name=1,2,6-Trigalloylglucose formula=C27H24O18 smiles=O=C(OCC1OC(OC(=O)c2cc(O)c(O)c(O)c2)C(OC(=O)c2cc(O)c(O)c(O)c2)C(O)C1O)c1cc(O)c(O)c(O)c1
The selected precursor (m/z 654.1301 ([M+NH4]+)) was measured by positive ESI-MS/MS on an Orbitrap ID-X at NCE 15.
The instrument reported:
Big peaks, 30-100%: 153.0183 [C7H5O4+]	467.0818 [C20H19O13+]
Mid-size peaks, 5-30%: 237.0395 [C11H9O6+]	279.0505 [C13H11O7+]	297.0607 [C13H13O8+]	449.0712 [C20H17O12+]
Small peaks, 0-5%: 261.0398 [C13H9O6+]
